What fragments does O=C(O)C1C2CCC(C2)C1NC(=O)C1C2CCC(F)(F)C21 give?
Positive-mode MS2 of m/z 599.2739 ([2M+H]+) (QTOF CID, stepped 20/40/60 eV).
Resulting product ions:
productMz = np.array([282.1300, 145.0450, 141.1123, 138.0917, 125.0396, 121.0642, 117.0511, 110.0419, 93.0323])
rel = np.array([100, 9, 6, 23, 7, 46, 5, 3, 4])
annotation = ["C15H18F2NO2+", "", "", "C8H12NO+", "C7H6FO+", "C8H9O+", "C6H7F2+", "", "C6H5O+"]
CCS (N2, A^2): 239.2
